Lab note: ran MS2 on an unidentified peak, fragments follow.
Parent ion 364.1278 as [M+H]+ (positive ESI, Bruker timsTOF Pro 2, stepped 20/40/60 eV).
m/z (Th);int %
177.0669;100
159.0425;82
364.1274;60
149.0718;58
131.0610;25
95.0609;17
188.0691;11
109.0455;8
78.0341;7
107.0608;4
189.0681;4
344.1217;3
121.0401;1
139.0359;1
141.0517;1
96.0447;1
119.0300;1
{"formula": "C18H16F3N3O2", "rdbe": "11", "name": "5-oxo-N-(pyridin-2-yl)-1-{[3-(trifluoromethyl)phenyl]methyl}pyrrolidine-3-carboxamide", "smiles": "O=C(Nc1ccccn1)C1CC(=O)N(Cc2cccc(C(F)(F)F)c2)C1"}
